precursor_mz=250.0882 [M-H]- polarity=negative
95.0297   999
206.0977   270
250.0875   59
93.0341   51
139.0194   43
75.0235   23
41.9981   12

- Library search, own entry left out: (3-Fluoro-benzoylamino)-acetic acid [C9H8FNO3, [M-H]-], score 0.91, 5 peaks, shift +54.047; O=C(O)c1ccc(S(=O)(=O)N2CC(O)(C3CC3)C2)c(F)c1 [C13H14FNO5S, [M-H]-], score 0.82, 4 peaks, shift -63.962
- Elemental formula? C13H14FNO3
- Compound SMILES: O=C(O)C1CCCN(C(=O)c2ccccc2F)C1
- MS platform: Orbitrap ID-X
- Which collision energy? NCE 30
